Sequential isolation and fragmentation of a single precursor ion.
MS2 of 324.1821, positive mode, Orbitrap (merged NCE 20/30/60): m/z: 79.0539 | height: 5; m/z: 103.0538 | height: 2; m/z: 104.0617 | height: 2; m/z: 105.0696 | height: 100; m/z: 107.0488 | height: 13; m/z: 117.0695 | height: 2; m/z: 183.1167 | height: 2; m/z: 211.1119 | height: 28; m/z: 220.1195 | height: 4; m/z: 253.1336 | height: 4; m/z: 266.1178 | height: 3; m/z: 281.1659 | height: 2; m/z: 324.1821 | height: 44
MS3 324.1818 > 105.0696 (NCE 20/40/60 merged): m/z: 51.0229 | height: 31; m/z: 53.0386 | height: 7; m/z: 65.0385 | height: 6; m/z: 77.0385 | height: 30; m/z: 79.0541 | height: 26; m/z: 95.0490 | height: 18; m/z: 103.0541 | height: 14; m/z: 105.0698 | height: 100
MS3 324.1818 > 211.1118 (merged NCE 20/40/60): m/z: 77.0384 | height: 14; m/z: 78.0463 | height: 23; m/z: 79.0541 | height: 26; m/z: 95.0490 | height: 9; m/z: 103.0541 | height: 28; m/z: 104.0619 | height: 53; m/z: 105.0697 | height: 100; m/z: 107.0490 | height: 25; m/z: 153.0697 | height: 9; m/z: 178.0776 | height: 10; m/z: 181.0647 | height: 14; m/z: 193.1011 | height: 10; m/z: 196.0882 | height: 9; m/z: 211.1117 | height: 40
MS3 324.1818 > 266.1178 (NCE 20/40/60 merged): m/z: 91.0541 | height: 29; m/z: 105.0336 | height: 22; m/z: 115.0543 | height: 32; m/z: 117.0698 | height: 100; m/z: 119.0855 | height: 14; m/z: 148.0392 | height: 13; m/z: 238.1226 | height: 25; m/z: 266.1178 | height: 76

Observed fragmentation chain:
C18H22N5O+ -(C10H13N5O)-> C8H9+
C18H22N5O+ -(C3H7N5)-> C15H15O+
What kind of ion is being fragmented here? [M+H]+. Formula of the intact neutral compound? C18H21N5O. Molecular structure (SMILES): CCn1nnnc1NCc1cccc(OCc2ccc(C)cc2)c1.
